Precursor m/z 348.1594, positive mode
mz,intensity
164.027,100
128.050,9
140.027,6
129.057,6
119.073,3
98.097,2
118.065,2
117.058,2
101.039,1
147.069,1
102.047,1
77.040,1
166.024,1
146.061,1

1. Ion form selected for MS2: [M+H]+
2. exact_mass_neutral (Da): 347.1513
3. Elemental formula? C17H22ClN5O
4. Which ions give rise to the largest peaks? 164.027 C9H7ClN+; 140.027 C7H7ClN+; 129.057 C9H7N+; 128.050 C9H6N+
5. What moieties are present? amide; aniline nitrogen; benzene ring; piperidine; aryl chloride
6. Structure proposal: CCNc1ccc(Cl)cc1C(=O)N1CCC(Cn2ccnn2)CC1
7. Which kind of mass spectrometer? Bruker timsTOF Pro 2
8. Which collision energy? 60 eV
9. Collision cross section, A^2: 174.6
